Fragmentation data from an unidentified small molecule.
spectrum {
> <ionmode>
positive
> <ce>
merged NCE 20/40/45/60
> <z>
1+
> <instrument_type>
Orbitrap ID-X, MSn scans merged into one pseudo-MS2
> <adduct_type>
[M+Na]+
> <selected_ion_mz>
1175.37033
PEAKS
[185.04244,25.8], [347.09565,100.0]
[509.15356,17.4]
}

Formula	C42H72O36
Groups	alcohol, glycoside
Smiles	OCC1OC(OC2(COC3(COC4(COC5(COC6(COC7(CO)OC(CO)C(O)C7O)OC(CO)C(O)C6O)OC(CO)C(O)C5O)OC(CO)C(O)C4O)OC(CO)C(O)C3O)OC(CO)C(O)C2O)C(O)C(O)C1O
Name	1-Kestoheptaose
